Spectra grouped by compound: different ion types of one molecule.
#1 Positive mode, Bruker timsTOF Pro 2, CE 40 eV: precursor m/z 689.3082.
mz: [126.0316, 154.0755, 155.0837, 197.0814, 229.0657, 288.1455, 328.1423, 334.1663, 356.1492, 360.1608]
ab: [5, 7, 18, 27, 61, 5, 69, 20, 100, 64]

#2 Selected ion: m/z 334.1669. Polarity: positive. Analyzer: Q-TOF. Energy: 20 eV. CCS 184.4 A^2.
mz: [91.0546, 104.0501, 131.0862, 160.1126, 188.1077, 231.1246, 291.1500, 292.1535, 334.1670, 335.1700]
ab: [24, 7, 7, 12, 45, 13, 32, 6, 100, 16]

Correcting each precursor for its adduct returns 333.1595 from 689.3082 as [2M+Na]+, 333.1596 from 334.1669 as [M+H]+.
So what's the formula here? C19H19N5O. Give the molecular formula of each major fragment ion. from the [2M+Na]+ precursor, 356.1492 C19H19N5NaO+. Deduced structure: CC1(c2ccccc2)CN(C(=O)Cn2nnnc2-c2ccccc2)C1.
